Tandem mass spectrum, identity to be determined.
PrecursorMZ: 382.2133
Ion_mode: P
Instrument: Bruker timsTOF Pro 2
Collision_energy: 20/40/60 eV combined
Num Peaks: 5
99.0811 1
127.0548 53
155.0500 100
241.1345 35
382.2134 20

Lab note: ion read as [M+H]+, so M = 382.2133 - 1.0073 = 381.2060 Da.
Formula: C22H27N3O3, +2.1 ppm, RDBE 11 (one of 51 candidates at 10 ppm).
Observed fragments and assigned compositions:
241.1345 C15H17N2O+, loss of C7H11NO2
155.0500 C11H7O+, loss of C11H21N3O2
127.0548 C10H7+, loss of C12H21N3O3
Fragment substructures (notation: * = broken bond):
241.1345 *N1CCN(C(=O)c2cccc3ccccc23)CC1
155.0500 *C(=O)c1cccc2ccccc12
127.0548 *c1cccc2ccccc12
Result: 4-(naphthalene-1-carbonyl)-N-[1-(oxolan-2-yl)ethyl]piperazine-1-carboxamide | C22H27N3O3 | CC(NC(=O)N1CCN(C(=O)c2cccc3ccccc23)CC1)C1CCCO1
